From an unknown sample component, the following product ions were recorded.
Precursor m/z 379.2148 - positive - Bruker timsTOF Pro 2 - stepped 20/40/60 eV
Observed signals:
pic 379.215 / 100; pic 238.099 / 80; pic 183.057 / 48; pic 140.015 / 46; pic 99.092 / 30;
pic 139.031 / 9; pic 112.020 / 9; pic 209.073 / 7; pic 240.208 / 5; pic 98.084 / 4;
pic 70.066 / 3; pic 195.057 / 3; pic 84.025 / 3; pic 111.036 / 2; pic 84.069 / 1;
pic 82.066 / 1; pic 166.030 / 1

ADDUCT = [M+H]+
NEUTRAL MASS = 378.2067
PRECURSOR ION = C19H28FN4O3+
FRAGMENTS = 238.099 C11H13FN3O2+; 183.057 C8H8FN2O2+; 140.015 C6H3FNO2+; 139.031 C6H4FN2O+; 99.092 C5H11N2+
FORMULA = C19H27FN4O3
RDBE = 8
GROUPS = amide; tertiary amine; pyridine; piperazine; aryl fluoride
SMILES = CC1CCC(NC(=O)CN2CCN(C(=O)c3cc(F)c[nH]c3=O)CC2)CC1
NAME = 2-[4-(5-fluoro-2-hydroxypyridine-3-carbonyl)piperazin-1-yl]-N-(4-methylcyclohexyl)acetamide
